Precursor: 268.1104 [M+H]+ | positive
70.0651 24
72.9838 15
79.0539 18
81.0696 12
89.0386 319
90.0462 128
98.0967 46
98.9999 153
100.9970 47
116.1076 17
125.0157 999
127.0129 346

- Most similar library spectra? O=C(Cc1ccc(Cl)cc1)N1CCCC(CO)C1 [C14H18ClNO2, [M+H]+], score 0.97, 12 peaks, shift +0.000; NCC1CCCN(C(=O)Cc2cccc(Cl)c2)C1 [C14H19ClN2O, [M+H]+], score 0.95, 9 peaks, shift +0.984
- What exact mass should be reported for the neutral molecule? 267.1026
- Provide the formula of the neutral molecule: C14H18ClNO2
- Precursor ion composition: C14H19ClNO2+
- Assign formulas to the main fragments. 125.0157 C7H6Cl+, 90.0462 C7H6+, 89.0386 C7H5+
- Which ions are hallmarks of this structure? 125.0157 = chlorobenzyl
- 2D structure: O=C(Cc1ccccc1Cl)N1CCCC(CO)C1
- MS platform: Bruker timsTOF Pro 2
- CE: 60 eV
- Collision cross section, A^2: 156.8
